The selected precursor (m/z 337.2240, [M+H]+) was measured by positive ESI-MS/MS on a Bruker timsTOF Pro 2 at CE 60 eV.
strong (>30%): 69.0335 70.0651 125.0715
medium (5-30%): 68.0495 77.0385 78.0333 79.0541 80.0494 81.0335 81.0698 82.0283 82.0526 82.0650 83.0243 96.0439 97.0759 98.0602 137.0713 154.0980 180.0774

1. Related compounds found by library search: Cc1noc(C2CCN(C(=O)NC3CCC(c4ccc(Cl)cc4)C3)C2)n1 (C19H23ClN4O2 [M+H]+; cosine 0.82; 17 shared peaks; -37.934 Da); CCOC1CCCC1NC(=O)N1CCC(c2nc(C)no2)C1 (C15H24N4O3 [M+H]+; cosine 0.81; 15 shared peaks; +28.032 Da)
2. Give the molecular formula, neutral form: C17H28N4O3
3. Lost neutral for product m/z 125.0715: C11H20N2O2
4. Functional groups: urea; pyrrolidine
5. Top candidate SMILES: O=C(NCC1CCOC(C(C)C)C1)N1CCC(c2nc(C)no2)C1
